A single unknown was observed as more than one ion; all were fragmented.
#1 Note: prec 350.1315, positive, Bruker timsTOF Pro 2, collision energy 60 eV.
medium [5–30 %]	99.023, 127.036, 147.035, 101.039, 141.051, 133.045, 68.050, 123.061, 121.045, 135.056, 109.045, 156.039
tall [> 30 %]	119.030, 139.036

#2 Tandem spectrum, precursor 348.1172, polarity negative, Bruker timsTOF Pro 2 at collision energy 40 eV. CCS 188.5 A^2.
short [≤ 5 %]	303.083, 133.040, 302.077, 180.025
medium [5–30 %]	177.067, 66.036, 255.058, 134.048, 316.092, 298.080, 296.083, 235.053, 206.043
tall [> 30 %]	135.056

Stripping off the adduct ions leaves 349.1242 from 350.1315 as [M+H]+; 349.1245 from 348.1172 as [M-H]-.
FORMULA: C17H17F2N3O3
FRAGMENTS: from the [M+H]+ precursor, 141.051 C8H7F2+; 139.036 C8H5F2+; 133.045 C9H6F+; 127.036 C7H5F2+; 119.030 C8H4F+
SMILES: COCC(NC(=O)c1cc(=O)[nH]c(C2CC2)n1)c1ccc(F)c(F)c1
